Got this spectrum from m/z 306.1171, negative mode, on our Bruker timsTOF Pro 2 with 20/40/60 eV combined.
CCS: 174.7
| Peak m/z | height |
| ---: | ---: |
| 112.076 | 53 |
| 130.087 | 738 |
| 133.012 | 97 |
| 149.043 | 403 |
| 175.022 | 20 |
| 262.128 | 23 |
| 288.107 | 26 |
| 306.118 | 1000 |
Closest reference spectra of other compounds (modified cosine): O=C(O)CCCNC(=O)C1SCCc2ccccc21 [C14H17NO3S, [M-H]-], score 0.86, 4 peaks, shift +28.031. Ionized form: [M-H]-. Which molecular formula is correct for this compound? C16H21NO3S. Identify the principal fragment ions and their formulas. 149.043 C9H9S-, 133.012 C8H5S-, 130.087 C6H12NO2-. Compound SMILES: CCC(CCC(=O)O)NC(=O)C1CCSc2ccccc21.
